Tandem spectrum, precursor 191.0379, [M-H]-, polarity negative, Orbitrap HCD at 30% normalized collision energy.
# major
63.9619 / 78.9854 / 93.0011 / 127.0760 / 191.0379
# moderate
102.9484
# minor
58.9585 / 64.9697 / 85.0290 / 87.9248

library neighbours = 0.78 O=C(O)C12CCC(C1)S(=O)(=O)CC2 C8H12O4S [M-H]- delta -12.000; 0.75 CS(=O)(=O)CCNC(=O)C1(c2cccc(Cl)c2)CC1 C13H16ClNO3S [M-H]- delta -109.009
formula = C7H12O4S
smiles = CC1CC(C(=O)O)CCS1(=O)=O
